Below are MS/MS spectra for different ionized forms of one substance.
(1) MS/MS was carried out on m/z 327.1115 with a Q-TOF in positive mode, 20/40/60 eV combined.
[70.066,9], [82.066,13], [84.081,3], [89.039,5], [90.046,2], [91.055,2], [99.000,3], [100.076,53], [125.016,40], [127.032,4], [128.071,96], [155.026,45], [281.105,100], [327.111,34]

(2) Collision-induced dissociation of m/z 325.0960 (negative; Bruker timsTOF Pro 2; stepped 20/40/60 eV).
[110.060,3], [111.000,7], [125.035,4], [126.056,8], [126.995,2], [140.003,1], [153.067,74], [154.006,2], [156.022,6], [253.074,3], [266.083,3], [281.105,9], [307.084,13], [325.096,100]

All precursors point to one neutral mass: 326.1042 from 327.1115 as [M+H]+; 326.1033 from 325.0960 as [M-H]-.
Which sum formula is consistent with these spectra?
C15H19ClN2O4
Write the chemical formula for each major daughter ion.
from the [M+H]+ precursor, 281.105 C14H18ClN2O2+, 155.026 C8H8ClO+, 128.071 C6H10NO2+, 125.016 C7H6Cl+, 100.076 C5H10NO+
Best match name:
1-({[(5-chloro-2-methoxyphenyl)methyl]carbamoyl}methyl)pyrrolidine-2-carboxylic acid
Candidate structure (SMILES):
COc1ccc(Cl)cc1CNC(=O)CN1CCCC1C(=O)O
